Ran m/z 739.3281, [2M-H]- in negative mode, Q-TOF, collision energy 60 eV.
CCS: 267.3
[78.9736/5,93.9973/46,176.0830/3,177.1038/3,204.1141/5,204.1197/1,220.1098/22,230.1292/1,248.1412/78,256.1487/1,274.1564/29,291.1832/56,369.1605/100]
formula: C16H26N4O4S
fragments: 369.1605 C16H25N4O4S-, 291.1832 C15H23N4O2-, 274.1564 C15H20N3O2-, 248.1412 C13H18N3O2-, 93.9973 CH4NO2S-
smiles: CC1Cc2c(C(=O)N3CCN(S(C)(=O)=O)C(C)(C)C3)n[nH]c2C(C)O1
